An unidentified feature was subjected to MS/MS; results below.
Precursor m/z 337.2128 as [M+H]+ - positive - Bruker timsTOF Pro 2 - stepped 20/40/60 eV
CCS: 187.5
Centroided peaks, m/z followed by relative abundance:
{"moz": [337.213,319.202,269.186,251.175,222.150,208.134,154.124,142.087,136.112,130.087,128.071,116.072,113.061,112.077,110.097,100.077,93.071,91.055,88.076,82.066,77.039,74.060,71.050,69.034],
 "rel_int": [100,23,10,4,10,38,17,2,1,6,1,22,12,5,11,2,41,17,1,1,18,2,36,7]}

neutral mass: 336.2049
fragments: 208.134 C12H18NO2+, 93.071 C7H9+, 71.050 C4H7O+
formula: C18H28N2O4
groups: amide; morpholine
smiles: O1CCN(C(=O)C2CC2)CC12CCC(NC(=O)C1CCCO1)CC2
